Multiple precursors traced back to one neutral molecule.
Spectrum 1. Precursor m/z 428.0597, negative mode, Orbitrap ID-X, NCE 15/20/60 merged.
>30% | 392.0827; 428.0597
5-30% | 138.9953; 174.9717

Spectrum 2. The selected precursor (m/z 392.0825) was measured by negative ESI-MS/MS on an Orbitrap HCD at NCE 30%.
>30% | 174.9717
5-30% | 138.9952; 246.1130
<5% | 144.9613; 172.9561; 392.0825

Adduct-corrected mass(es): 393.0903 from 428.0597 as [M+Cl]-, 393.0898 from 392.0825 as [M-H]-.
Molecular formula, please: C20H21Cl2NO3. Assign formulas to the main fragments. from the [M-H]- precursor, 246.1130 C14H16NO3-; 174.9717 C7H5Cl2O-; 144.9613 C6H3Cl2-; 138.9952 C7H4ClO-. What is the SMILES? O=C(NCC1(c2ccccc2)CCOCC1)C(O)c1cc(Cl)cc(Cl)c1.
